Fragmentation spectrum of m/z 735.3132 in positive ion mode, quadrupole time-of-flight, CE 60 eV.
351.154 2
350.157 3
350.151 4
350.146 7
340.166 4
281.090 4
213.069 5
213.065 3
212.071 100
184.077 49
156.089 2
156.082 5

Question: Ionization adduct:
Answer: [2M+H]+
Question: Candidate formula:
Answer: C20H21N3O4
Question: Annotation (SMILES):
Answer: CC(C)N1C(=O)CC(NC(=O)c2nc(-c3ccccc3)oc2C2CC2)C1=O
Question: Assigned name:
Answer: 5-cyclopropyl-N-[2,5-dioxo-1-(propan-2-yl)pyrrolidin-3-yl]-2-phenyl-1,3-oxazole-4-carboxamide
